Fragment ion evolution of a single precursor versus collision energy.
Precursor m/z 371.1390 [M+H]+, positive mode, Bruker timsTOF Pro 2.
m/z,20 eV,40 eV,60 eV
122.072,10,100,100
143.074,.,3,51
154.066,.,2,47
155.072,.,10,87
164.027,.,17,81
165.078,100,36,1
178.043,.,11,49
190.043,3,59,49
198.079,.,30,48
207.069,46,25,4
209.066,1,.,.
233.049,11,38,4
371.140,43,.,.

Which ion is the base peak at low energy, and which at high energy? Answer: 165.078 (C7H9N4O+) and 122.072 (C6H8N3+), respectively.
Formula	C18H19ClN6O
Smiles	O=C(NCc1nc(C2CC2)n[nH]1)N1CCn2c(cc3c(Cl)cccc32)C1
